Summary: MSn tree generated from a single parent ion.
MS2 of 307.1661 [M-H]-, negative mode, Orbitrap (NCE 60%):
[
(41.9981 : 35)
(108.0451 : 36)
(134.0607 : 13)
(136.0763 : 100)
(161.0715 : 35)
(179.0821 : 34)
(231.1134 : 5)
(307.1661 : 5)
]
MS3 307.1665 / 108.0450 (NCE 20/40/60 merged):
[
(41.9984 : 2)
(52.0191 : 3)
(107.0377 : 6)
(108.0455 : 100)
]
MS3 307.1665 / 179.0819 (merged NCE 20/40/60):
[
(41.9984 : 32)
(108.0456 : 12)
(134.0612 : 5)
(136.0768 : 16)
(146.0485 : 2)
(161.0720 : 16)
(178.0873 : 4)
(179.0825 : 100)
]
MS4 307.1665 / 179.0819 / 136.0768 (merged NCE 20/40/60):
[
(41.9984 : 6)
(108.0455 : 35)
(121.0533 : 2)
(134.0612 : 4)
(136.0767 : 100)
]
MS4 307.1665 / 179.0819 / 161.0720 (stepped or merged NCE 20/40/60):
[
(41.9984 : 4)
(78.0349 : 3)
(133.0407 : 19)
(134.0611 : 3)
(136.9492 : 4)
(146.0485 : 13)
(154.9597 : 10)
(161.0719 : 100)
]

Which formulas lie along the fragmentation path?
C16H23N2O4-, minus C10H17NO3 gives C6H6NO-
C16H23N2O4-, minus C7H12O2 gives C9H11N2O2-, minus CHNO gives C8H10NO-
C16H23N2O4-, minus C7H12O2 gives C9H11N2O2-, minus H2O gives C9H9N2O-
Determine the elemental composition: C16H24N2O4. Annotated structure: CCc1[nH]c(=O)c(C(=O)NC2(CCO)CCOCC2)cc1C.
